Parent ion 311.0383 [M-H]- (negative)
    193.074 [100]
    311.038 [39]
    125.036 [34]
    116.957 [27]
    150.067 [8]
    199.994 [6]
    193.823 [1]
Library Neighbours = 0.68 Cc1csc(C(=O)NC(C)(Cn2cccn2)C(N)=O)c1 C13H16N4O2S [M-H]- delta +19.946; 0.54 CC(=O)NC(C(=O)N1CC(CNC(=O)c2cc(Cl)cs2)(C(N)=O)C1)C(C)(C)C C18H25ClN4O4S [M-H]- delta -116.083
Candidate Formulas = C12H13ClN4O2S (+2.6 ppm), C12H15F3O2S2 (-3.1 ppm), C7H11ClF2N8S (-9.0 ppm); 82 CHNOPSFCl formulas within 10 ppm
Formula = C12H13ClN4O2S
Fragments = 199.994 C8H7ClNOS-; 193.074 C8H9N4O2-; 150.067 C7H8N3O-; 125.036 C5H5N2O2-; 116.957 C4H2ClS-
Rdbe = 8
Smiles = CC(Cn1cccn1)(NC(=O)c1cscc1Cl)C(N)=O
Instrument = Bruker timsTOF Pro 2
Collision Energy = stepped 20/40/60 eV
Ccs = 185.1
